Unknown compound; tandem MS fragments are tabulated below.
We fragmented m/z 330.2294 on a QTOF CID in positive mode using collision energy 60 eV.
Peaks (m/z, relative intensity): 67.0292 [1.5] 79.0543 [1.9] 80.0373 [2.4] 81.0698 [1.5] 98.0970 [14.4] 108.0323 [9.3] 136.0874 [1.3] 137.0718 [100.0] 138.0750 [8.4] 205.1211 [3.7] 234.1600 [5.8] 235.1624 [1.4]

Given [M+H]+, one obtains M = 330.2294 - 1.0073 = 329.2221 Da.
Searched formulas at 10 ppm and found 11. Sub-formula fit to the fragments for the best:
C10H29ClFN9 +0.8 ppm, 72%
C18H27N5O +1.7 ppm, 94%
C15H28FN5O2 -1.8 ppm, 87%
C16H32N3O2P -3.3 ppm, 88%
C15H31N5OS -8.5 ppm, 87%
Preferred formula C18H27N5O -- +1.7 ppm, RDBE 8, strongest fragment support.
Fragments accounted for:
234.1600 C13H20N3O+, loss of C5H8N2
205.1211 C11H15N3O+, loss of C7H13N2
137.0718 C7H9N2O+, loss of C11H19N3
98.0970 C6H12N+, loss of C12H16N4O
These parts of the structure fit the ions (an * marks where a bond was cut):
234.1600 *CC1CCCCN1C(=O)c1cc(CCC)n[nH]1
137.0718 *C(=O)c1cc(CCC)n[nH]1
98.0970 *CC1CCCCN1*
Spectrum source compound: CCCc1cc(C(=O)N2CCCCC2Cn2nc(C)cc2C)[nH]n1, C18H27N5O.
